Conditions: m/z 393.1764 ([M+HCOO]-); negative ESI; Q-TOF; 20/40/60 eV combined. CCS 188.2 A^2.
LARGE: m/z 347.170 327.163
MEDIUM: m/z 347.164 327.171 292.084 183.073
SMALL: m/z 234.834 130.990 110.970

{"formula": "C15H23F3N4O2", "fragments": "347.170 C15H22F3N4O2-; 327.163 C15H21F2N4O2-; 183.073 C9H9F2N2-", "rdbe": "5", "groups": "alcohol; urea; piperidine; pyrazole; trifluoromethyl", "smiles": "Cc1nn(CC(F)(F)F)c(C)c1C(C)NC(=O)N1CCCC(O)C1"}
